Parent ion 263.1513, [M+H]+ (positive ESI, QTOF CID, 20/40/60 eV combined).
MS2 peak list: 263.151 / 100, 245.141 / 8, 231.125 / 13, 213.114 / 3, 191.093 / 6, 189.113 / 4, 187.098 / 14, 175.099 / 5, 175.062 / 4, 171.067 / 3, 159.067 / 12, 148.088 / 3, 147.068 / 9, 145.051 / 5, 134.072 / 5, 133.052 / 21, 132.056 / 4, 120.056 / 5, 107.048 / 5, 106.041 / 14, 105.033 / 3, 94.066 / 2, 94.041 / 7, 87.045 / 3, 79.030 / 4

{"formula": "C13H18N4O2", "smiles": "COCC1CN(c2cnc(C#N)cn2)CC(C)(C)O1"}
